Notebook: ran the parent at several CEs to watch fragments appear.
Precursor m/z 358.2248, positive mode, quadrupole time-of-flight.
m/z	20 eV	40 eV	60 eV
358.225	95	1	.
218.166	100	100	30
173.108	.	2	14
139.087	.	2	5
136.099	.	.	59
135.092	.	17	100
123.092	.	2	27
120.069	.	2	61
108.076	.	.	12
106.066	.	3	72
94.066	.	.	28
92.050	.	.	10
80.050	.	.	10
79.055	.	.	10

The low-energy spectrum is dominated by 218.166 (C13H20N3+), the high-energy spectrum by 135.092 (C8H11N2+).
Q: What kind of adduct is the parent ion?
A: [M+H]+
Q: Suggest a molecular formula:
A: C19H27N5O2
Q: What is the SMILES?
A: CN(C)c1cc(CN2CCCCC2c2nnc(C3CCCO3)o2)ccn1
